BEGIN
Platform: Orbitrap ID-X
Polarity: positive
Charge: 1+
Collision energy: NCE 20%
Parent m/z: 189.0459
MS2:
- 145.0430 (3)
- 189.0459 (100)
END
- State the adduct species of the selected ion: [M+H-H2O]+
- Formula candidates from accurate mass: C10H7FN2O2 (+0.2 ppm), C7H11ClF4 (+3.1 ppm), C5H8ClFN6 (+4.3 ppm), C5H10F4N2S (-4.3 ppm); 6 CHNOPSFCl formulas within 5 ppm
- Give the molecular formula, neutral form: C10H7FN2O2
- Give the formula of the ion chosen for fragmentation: C10H6FN2O+
